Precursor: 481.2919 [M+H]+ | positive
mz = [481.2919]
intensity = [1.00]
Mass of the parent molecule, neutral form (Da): 480.2849. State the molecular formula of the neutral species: C26H36N6O3. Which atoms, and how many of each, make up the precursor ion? C26H37N6O3+. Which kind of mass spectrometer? Orbitrap ID-X. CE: NCE 20%.
